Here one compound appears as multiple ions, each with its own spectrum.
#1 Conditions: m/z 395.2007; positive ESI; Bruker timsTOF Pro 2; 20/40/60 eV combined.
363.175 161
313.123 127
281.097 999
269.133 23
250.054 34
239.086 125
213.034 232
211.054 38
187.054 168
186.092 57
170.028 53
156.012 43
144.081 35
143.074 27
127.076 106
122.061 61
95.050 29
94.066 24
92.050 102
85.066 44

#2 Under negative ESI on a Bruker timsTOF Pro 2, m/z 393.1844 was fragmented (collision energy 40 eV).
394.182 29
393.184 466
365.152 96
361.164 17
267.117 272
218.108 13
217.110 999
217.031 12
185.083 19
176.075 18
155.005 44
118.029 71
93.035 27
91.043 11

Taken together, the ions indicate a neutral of 394.1934 from 395.2007 as [M+H]+; 394.1917 from 393.1844 as [M-H]-.
Give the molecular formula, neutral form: C20H30N2O4S. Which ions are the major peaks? from the [M-H]- precursor, 365.152 C18H25N2O4S-; 267.117 C13H19N2O2S-; 217.110 C13H15NO2-; 155.005 C6H5NO2S-; 118.029 C7H4NO-. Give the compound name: N-{3-[cyclohexyl(methyl)sulfamoyl]phenyl}-2-(1-methoxycyclobutyl)acetamide. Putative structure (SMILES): COC1(CC(=O)Nc2cccc(S(=O)(=O)N(C)C3CCCCC3)c2)CCC1.
